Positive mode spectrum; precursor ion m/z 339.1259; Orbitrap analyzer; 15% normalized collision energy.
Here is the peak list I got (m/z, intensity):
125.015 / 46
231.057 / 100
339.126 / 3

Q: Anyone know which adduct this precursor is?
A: [M+H]+
Q: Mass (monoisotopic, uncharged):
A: 338.1186
Q: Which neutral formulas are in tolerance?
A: C20H19ClN2O (+0.1 ppm), C11H15FN10S (+0.1 ppm), C17H22O5S (-0.5 ppm), C10H14N10O4 (-3.9 ppm); 37 CHNOPSFCl formulas within 5 ppm
Q: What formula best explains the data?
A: C20H19ClN2O
Q: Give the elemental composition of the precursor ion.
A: C20H20ClN2O+
Q: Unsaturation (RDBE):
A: 12
Q: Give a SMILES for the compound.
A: Clc1ccccc1COc1ccc(CNCc2ccccn2)cc1
